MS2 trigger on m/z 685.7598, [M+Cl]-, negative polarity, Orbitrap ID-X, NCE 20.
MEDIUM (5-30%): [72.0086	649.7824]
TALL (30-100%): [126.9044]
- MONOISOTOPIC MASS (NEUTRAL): 650.7901
- Give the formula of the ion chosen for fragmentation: C15H12ClI3NO4-
- Which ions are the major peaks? 649.7824 C15H11I3NO4-, 126.9044 I-, 72.0086 C2H2NO2-
- Fragment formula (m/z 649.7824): C15H11I3NO4-
- Parent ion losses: ClH (hydrogen chloride) to 649.7824
- Which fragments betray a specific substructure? 126.9044 = iodide
- Give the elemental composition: C15H12I3NO4
- Degrees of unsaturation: 9
- Identify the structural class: Amino acids, peptides, and analogues
- Classification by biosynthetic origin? Amino acids and Peptides; Small peptides; Aminoacids
- Present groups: carboxylic acid, phenol, primary amine, benzene ring
- What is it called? liothyronine
- Resolved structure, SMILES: C(c1cc(I)c(Oc2ccc(O)c(I)c2)c(I)c1)C(N)C(=O)O
